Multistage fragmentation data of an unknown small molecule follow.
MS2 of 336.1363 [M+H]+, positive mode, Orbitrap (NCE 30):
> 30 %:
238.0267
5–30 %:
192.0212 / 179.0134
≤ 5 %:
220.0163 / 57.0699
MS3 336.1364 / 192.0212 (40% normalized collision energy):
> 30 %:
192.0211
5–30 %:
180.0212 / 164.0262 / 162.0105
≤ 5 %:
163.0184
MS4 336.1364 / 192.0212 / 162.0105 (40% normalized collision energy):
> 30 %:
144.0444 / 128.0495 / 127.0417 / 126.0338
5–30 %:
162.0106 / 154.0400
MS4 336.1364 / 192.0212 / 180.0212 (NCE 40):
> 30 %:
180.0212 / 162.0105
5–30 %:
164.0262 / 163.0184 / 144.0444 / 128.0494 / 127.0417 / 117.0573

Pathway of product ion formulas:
C18H23ClNO3+, minus C8H16O2 gives C10H7ClNO+, minus CH2O gives C9H5ClN+
C18H23ClNO3+, minus C8H16O2 gives C10H7ClNO+, minus C gives C9H7ClNO+
1. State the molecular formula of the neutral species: C18H22ClNO3
2. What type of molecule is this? Phenoxyacetic acid derivatives
3. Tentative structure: CCCCCC(C)OC(=O)COc1ccc(Cl)c2cccnc12
4. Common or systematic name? Cloquintocet-mexyl
